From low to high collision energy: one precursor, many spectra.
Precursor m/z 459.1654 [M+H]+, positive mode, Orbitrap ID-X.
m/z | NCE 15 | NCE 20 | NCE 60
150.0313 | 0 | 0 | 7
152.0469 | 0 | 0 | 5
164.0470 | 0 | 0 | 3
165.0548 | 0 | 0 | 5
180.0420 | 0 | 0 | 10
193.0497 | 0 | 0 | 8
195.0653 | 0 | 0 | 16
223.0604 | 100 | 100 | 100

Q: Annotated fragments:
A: 223.0604 C11H11O5+, 195.0653 C10H11O4+, 180.0420 C9H8O4+
Q: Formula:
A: C24H26O9
Q: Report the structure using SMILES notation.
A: COc1cc2c(c(O)c1C(=O)c1c(OC)cc(OC)cc1C(=O)OC)C1CCCC(C)(O2)O1
